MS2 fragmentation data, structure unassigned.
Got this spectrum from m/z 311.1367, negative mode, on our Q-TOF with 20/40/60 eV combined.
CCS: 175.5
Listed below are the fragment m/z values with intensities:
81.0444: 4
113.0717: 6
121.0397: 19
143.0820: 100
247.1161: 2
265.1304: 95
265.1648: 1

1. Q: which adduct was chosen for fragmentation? [M+HCOO]-
2. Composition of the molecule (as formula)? C12H18N4O3
3. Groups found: amide; morpholine; pyrazole
4. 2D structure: CC1OCCN(C(=O)Cc2cnn(C)c2)C1C(N)=O
